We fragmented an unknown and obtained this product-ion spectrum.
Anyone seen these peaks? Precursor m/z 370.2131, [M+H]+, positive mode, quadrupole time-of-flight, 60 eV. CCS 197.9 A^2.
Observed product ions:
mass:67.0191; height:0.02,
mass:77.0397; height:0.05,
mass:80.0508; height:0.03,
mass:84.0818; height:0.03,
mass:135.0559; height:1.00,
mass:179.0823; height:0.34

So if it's [M+H]+, the molecule itself is 370.2131 - 1.0073 = 369.2058 Da.
How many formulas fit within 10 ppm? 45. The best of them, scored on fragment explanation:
C14H27N9OS -0.3 ppm, 100%
C18H28FN3O4 -1.5 ppm, 100%
C21H27N3O3 +1.6 ppm, 100%
C11H25F2N9O3 +2.7 ppm, 100%
C19H32NO4P -2.9 ppm, 100%
Coverage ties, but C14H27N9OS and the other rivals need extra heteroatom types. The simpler C21H27N3O3 is right (+1.6 ppm; RDBE 10).
Interpretation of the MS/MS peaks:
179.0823 C9H11N2O2+, loss of C12H17NO
135.0559 C7H7N2O+, loss of C14H21NO2
77.0397 C6H5+, loss of C15H23N3O3; phenyl
Formula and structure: C21H27N3O3; Cc1ccc(OC2CCN(C(=O)c3n[nH]c4c3CC(C)OC4C)CC2)cc1
Remember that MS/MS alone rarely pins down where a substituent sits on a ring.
